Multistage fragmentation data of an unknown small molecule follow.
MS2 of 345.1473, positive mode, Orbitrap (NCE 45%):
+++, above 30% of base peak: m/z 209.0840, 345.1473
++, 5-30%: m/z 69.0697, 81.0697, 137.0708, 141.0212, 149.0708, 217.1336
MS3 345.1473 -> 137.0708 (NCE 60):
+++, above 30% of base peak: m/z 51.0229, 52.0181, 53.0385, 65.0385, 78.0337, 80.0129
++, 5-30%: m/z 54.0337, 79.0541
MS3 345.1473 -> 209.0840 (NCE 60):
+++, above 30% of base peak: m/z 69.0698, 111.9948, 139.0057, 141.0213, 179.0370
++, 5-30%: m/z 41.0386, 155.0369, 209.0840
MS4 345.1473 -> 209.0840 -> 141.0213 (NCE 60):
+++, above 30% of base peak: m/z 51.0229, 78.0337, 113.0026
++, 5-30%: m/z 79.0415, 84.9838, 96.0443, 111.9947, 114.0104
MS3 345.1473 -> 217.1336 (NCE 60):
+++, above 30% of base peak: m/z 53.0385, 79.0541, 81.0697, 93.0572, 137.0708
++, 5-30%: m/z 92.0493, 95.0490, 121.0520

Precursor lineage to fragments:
C18H22ClN4O+ -(C11H13ClN2)-> C7H9N2O+
C18H22ClN4O+ -(C7H8N2O)-> C11H14ClN2+ -(C5H8)-> C6H6ClN2+
C18H22ClN4O+ -(C5H5ClN2)-> C13H17N2O+
Q: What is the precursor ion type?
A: [M+H]+
Q: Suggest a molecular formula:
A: C18H21ClN4O
Q: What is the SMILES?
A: c1cc(N2CCC(Cn3nc(C4CC4)ccc3=O)CC2)c(Cl)cn1
